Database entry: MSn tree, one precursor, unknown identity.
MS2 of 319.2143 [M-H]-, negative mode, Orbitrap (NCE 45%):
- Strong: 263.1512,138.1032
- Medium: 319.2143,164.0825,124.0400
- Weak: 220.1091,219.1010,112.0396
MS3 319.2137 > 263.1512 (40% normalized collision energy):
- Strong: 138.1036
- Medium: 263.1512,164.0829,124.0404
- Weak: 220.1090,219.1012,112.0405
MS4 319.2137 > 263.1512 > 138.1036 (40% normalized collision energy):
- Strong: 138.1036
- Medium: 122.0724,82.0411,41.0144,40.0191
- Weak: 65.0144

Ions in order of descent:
C17H27N4O2- -(C4H8)-> C13H19N4O2- -(C6H7NO2)-> C7H12N3-
Suggest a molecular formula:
C17H28N4O2
Predicted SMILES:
CN1CC(C(=O)Nc2cc(C(C)(C)C)nn2C(C)(C)C)CC1=O
